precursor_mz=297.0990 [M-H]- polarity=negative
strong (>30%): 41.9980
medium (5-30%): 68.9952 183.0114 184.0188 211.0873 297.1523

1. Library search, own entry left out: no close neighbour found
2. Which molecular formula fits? C15H14N4O3
3. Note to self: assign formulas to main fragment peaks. 211.0873 C13H11N2O-, 41.9980 CNO-
4. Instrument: Orbitrap ID-X
5. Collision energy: NCE 45
